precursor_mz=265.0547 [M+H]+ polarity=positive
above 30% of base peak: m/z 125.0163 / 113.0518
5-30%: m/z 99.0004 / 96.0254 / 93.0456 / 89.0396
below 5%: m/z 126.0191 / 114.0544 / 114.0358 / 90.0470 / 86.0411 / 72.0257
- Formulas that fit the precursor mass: C11H15ClFO2P (-3.0 ppm), C13H10ClFN2O (+3.2 ppm), C16H9ClN2 (+7.6 ppm); 35 CHNOPSFCl formulas within 10 ppm
- Formula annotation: C13H10ClFN2O
- Write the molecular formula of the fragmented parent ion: C13H11ClFN2O+
- Annotate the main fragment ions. 113.0518 C5H6FN2+, 96.0254 C5H3FN+
- Report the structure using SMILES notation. O=C(Cc1ccc(Cl)cc1)Nc1ccncc1F
- Which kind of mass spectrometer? Bruker timsTOF Pro 2
- CE: 60 eV
- CCS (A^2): 160.7
